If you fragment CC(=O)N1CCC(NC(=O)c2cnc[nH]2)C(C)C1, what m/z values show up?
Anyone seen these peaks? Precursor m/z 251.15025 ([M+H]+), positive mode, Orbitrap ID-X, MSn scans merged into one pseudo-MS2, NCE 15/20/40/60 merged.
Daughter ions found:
**+++ [over 30%]** 251.15029 [C12H19N4O2+] / 98.09628 [C6H12N+]
**++ [5 to 30%]** 140.10695 [C8H14NO+] / 113.03429 / 70.06492 [C4H8N+] / 69.06959 [C5H9+] / 69.05718 [C4H7N+] / 68.04937 [C4H6N+]
